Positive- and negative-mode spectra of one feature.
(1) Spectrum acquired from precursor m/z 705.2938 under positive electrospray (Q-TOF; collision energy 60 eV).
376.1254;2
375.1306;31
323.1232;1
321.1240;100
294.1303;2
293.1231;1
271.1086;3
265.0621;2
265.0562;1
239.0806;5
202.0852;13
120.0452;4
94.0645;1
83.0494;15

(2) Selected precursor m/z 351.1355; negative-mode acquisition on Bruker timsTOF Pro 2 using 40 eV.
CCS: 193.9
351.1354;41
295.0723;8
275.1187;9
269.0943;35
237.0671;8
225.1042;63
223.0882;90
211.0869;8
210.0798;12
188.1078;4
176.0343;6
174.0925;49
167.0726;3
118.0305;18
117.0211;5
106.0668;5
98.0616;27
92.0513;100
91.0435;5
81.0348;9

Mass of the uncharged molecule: 352.1433 from 705.2938 as [2M+H]+, 352.1428 from 351.1355 as [M-H]-.
{"formula": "C20H20N2O4", "fragments": "from the [M-H]- precursor, 269.0943 C15H13N2O3-, 225.1042 C14H13N2O-, 223.0882 C14H11N2O-, 174.0925 C11H12NO-, 92.0513 C6H6N-", "smiles": "COC(=O)c1cccc(NC(=O)c2cccc(NC(=O)C3CC3C)c2)c1", "name": "methyl 3-[3-(2-methylcyclopropaneamido)benzamido]benzoate"}
